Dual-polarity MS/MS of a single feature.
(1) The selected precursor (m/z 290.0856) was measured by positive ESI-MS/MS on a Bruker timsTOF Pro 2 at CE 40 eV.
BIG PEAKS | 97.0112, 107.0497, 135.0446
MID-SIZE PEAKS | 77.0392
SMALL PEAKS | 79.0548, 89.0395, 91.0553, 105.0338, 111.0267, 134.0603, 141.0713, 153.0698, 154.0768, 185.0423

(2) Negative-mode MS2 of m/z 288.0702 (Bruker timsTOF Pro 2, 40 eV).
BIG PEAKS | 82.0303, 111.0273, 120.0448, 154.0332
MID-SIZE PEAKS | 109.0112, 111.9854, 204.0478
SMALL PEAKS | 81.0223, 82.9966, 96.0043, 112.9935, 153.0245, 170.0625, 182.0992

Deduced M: 289.0783 from 290.0856 as [M+H]+; 289.0775 from 288.0702 as [M-H]-.
Q: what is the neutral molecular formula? C15H15NO3S. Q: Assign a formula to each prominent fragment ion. from the [M+H]+ precursor, 135.0446 C8H7O2+; 111.0267 C6H7S+; 107.0497 C7H7O+; 97.0112 C5H5S+; 77.0392 C6H5+. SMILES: O=C(CCc1cccs1)NCc1ccc(C(=O)O)cc1.
